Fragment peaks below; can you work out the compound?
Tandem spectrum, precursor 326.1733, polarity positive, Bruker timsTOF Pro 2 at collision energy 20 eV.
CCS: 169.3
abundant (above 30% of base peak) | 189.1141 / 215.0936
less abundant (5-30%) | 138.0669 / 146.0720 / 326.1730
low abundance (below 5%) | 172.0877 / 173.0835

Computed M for [M+H]+: 326.1733 - 1.0073 = 325.1660
Accurate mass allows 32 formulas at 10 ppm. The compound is C16H19N7O (+2.8 ppm, 11 rings plus double bonds).
Taking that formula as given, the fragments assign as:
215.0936 C11H11N4O+, loss of C5H9N3
189.1141 C10H13N4+, loss of C6H7N3O
173.0835 C9H9N4+, loss of C7H11N3O
172.0877 C10H10N3+, loss of C6H10N4O
146.0720 C8H8N3+, loss of C8H12N4O
138.0669 C6H8N3O+, loss of C10H12N4
Product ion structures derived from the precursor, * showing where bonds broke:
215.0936 *C(=O)N1CCN(c2ccc(C#N)cn2)CC1
189.1141 *N1CCN(c2ccc(C#N)cn2)CC1
172.0877 *CCN(CC*)c1ccc(C#N)cn1
138.0669 *C(=O)Nc1cnn(CC)c1
Compound: 4-(5-cyanopyridin-2-yl)-N-(1-ethyl-1H-pyrazol-4-yl)piperazine-1-carboxamide. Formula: C16H19N7O. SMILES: CCn1cc(NC(=O)N2CCN(c3ccc(C#N)cn3)CC2)cn1.
